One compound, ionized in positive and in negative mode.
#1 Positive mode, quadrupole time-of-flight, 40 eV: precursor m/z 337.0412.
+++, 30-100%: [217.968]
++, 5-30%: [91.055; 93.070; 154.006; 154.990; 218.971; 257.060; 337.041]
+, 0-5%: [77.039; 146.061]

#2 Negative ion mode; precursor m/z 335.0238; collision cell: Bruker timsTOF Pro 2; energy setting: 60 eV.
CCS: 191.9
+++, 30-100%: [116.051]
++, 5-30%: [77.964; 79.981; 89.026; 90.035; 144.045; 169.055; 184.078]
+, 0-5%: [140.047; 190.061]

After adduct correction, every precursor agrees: 336.0339 from 337.0412 as [M+H]+, 336.0311 from 335.0238 as [M-H]-.
formula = C15H13ClN2O3S
fragments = from the [M-H]- precursor, 144.045 C9H6NO-, 116.051 C8H6N-, 79.981 H2NO2S-, 77.964 NO2S-
smiles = S(N)(=O)(=O)c1ccc(C(=O)N2Cc3ccccc3C2)c(Cl)c1
